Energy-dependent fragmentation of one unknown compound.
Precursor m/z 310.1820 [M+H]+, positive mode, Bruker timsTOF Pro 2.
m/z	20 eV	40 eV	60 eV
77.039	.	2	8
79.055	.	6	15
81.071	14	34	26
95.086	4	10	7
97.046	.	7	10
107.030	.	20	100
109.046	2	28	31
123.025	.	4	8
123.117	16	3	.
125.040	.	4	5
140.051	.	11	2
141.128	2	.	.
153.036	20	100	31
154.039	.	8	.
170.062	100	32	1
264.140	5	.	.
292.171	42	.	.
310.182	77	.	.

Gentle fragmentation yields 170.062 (C8H9FNO2+) as the main ion, while stronger fragmentation makes 107.030 (C7H4F+) the main ion.
1. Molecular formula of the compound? C17H24FNO3
2. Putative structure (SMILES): O=C(NC(CCO)C1CCCCC1)c1ccc(CO)c(F)c1
